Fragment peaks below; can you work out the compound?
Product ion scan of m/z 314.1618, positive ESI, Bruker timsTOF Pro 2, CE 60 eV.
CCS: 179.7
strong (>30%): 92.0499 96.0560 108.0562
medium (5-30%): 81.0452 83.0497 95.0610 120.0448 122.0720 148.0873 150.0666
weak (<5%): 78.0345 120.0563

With [M+H]+ as the ion type, we get M = 314.1618 - 1.0073 = 313.1545.
Entry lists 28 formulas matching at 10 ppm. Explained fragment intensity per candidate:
C13H20FN5O3 -1.6 ppm, 100%
C16H19N5O2 +2.1 ppm, 100%
C14H24N3O3P -3.2 ppm, 100%
C15H24ClN3O2 -3.8 ppm, 100%
C13H23N5O2S -8.7 ppm, 100%
Parsimony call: C16H19N5O2 (+2.1 ppm, RDBE 10) beats C13H20FN5O3, which covers the fragments equally but needs more heteroatom kinds.
The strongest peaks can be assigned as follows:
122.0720 C6H8N3+, loss of C10H12N2O2
120.0448 C7H6NO+, loss of C9H14N4O
108.0562 C5H6N3+, loss of C11H14N2O2
96.0560 C4H6N3+, loss of C12H14N2O2
92.0499 C6H6N+, loss of C10H14N4O2
The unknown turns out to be 3-methyl-N-[(3S,4S)-3-[(pyrimidin-4-yl)amino]oxan-4-yl]pyridine-4-carboxamide; its formula is C16H19N5O2 and its SMILES is C1COCC(Nc2ccncn2)C1NC(=O)c1ccncc1C.
